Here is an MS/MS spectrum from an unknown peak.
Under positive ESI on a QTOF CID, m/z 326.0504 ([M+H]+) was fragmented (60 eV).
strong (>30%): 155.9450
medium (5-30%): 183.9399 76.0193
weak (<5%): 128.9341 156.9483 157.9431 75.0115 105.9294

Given [M+H]+, one obtains M = 326.0504 - 1.0073 = 325.0431 Da.
Elemental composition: C13H16BrN3O2, +1.6 ppm, RDBE 7.
Assigned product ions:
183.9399 C6H3BrNO+, loss of C7H14N2O
155.9450 C5H3BrN+, loss of C8H14N2O2
76.0193 C5H2N+, loss of C8H15BrN2O2
Putative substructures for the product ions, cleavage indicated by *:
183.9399 *C(=O)c1cncc(Br)c1
155.9450 *c1cncc(Br)c1
76.0193 *c1cncc(*)c1
Structure: CC1CCC(C(N)=O)CN1C(=O)c1cncc(Br)c1 (C13H16BrN3O2).
